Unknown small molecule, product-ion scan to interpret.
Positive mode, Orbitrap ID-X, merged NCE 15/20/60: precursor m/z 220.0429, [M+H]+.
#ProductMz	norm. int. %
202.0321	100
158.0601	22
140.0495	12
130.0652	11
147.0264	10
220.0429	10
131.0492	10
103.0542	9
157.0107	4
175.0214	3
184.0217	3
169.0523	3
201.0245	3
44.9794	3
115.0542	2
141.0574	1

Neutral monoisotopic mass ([M+H]+): 220.0429 - 1.0073 = 219.0356 Da
Exam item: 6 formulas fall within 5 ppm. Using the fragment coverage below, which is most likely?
C5H8F3NO5 +0.8 ppm, 62%
C11H9NO2S +1.0 ppm, 100%
C8H10FNO3S -4.2 ppm, 6%
Preferred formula C11H9NO2S -- +1.0 ppm, RDBE 8, strongest fragment support.
How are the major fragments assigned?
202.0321 C11H8NOS+, loss of water (H2O)
157.0107 C10H5S+, loss of CH5NO2
Fragment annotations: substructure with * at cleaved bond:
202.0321 *C(=O)c1ncsc1Cc1ccccc1
Final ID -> O=C(O)c1ncsc1Cc1ccccc1 | C11H9NO2S
